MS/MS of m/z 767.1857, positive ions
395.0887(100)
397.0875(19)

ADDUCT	[2M+Na]+
FORMULA	C18H17ClN4O3
INSTRUMENT	Bruker timsTOF Pro 2
COLLISION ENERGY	20 eV
CCS	251.5
